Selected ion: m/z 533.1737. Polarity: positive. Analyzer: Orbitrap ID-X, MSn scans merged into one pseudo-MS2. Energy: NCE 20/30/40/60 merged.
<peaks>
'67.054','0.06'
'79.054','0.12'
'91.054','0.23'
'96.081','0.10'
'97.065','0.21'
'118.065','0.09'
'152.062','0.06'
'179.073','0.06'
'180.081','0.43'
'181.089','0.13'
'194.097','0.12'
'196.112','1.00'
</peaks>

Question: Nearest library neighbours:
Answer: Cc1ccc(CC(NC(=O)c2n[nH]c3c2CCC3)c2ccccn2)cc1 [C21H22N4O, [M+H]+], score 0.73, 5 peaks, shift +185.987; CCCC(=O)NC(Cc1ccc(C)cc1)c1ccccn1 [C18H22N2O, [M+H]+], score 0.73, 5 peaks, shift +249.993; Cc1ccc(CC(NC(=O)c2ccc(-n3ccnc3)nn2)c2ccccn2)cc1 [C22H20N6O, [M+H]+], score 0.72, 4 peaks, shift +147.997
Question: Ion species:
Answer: [M+H]+
Question: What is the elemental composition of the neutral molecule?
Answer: C27H27F3N2O4S
Question: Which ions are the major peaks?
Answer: 196.112 C14H14N+, 180.081 C13H10N+, 97.065 C6H9O+, 91.054 C7H7+, 79.054 C6H7+
Question: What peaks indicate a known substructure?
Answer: 91.054 = benzyl/tropylium
Question: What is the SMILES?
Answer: O=S(=O)(NC1CCCC(N2c3ccccc3CCc3ccccc32)C1O)c1ccc(OC(F)(F)F)cc1
Question: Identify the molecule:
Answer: SMAP-2
